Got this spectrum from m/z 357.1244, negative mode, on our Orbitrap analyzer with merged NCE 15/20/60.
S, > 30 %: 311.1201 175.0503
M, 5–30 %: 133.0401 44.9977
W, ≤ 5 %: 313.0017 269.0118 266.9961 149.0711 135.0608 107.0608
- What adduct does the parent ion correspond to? [M+HCOO]-
- Empirical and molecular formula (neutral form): C18H17FN2O2
- Any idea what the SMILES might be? CC(=O)Nc1cccc(NC(=O)C2(c3ccc(F)cc3)CC2)c1
